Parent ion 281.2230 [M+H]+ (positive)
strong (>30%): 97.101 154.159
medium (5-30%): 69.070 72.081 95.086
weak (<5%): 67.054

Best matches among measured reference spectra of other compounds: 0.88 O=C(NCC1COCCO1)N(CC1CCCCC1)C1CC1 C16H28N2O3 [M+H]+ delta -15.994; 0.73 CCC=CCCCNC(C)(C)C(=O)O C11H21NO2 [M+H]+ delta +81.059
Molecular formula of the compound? C16H28N2O2
Interpreted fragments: 154.159 C10H20N+, 97.101 C7H13+, 72.081 C4H10N+
Top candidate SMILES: O=C(NC1CCOCC1)N(CC1CCCCC1)C1CC1
Instrument: Bruker timsTOF Pro 2
Energy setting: 40 eV
CCS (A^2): 170.9
